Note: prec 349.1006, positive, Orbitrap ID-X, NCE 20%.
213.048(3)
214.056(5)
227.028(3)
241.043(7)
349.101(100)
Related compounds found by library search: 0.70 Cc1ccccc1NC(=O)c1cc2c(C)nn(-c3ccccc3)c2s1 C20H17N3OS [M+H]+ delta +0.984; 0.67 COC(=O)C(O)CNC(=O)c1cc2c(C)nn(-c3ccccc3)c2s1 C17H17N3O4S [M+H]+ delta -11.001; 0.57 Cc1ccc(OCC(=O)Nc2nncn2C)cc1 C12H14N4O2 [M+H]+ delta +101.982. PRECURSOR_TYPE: [M+H]+. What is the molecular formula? C20H16N2O2S. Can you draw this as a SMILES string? c1(-n2nc(C)c3cc(C(=O)Oc4ccc(C)cc4)sc32)ccccc1. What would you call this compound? 4-methylphenyl 3-methyl-1-phenyl-1H-thieno[2,3-c]pyrazole-5-carboxylate.
